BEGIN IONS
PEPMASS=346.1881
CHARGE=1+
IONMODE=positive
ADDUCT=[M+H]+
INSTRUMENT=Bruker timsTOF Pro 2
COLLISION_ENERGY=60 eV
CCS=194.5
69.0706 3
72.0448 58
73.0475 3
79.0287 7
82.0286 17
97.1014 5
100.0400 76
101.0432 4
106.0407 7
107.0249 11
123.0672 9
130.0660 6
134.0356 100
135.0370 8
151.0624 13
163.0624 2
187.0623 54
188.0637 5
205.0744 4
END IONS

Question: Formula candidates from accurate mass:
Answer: C11H29Cl2N7O (-0.7 ppm), C14H24FN5O4 (-1.2 ppm), C17H23N5O3 (+2.1 ppm), C12H29FN3O5P (-6.0 ppm); 37 CHNOPSFCl formulas within 10 ppm
Question: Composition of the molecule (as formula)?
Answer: C17H23N5O3
Question: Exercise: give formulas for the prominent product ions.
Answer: 187.0623 C9H7N4O+; 134.0356 C6H4N3O+; 100.0400 C4H6NO2+; 82.0286 C4H4NO+; 72.0448 C3H6NO+
Question: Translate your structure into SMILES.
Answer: O=C(CCC(=O)NC1CCCCCC1)Nc1ccc2[nH]c(=O)[nH]c2n1
